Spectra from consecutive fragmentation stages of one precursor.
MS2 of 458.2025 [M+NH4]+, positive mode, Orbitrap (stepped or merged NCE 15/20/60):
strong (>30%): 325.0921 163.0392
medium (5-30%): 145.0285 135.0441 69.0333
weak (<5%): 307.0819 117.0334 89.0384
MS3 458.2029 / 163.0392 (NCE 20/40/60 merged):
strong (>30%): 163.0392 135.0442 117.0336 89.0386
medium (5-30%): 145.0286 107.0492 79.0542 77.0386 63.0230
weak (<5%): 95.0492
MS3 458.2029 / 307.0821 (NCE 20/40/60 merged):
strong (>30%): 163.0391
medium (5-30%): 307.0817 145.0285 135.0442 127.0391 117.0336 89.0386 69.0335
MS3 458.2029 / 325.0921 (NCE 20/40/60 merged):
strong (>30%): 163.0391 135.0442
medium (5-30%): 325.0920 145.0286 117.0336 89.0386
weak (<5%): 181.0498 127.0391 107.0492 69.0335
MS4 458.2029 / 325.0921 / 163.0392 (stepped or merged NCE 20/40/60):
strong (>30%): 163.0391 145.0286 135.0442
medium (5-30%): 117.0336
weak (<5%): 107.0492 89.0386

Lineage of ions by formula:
C21H32NO10+, minus C12H25NO7 gives C9H7O3+
C21H32NO10+, minus C6H17NO3 gives C15H15O7+
C21H32NO10+, minus C6H15NO2 gives C15H17O8+, minus C6H10O5 gives C9H7O3+
Q: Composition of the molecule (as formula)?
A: C21H28O10
Q: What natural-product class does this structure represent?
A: Shikimates and Phenylpropanoids > Phenylpropanoids (C6-C3) > Cinnamic acids and derivatives
Q: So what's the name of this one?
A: Grandidentoside
Q: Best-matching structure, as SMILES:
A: c1(O)cc(C=CC(=O)OC2C(OC3CCCCC3O)OC(CO)C(O)C2O)ccc1O
Q: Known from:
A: Populus grandidentata
